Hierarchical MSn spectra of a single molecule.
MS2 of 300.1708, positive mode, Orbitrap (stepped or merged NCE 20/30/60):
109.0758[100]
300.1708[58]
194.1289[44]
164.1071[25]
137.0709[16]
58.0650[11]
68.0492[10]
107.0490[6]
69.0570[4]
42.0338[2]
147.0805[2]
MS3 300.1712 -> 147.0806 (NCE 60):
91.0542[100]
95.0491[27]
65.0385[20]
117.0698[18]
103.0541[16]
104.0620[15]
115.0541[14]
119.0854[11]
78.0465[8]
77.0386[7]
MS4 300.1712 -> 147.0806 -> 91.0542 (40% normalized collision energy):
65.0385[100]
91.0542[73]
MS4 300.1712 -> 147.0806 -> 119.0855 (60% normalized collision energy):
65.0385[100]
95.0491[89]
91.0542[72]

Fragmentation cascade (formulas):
C17H22N3O2+ -(C7H11N3O)-> C10H11O+ -(C3H4O)-> C7H7+
C17H22N3O2+ -(C7H11N3O)-> C10H11O+ -(CO)-> C9H11+
Question: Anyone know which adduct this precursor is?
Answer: [M+H]+
Question: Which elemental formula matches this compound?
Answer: C17H21N3O2
Question: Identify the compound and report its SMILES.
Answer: Cc1n[nH]c(C)c1CC(=O)N1Cc2ccccc2OC(C)C1
